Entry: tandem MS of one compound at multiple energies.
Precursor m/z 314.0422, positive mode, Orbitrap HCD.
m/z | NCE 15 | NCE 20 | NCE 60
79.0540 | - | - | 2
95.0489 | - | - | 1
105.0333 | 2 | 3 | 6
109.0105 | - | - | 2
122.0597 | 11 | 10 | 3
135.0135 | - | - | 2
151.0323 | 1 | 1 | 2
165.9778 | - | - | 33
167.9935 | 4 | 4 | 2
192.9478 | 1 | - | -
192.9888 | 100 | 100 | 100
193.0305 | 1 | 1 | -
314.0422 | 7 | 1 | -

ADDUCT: [M+H]+
FRAGMENTS: 192.9888 C8H5N2S2+; 122.0597 C7H8NO+
FORMULA: C15H11N3OS2
SMILES: O=C(NC(=S)Nc1nc2ccccc2s1)c1ccccc1
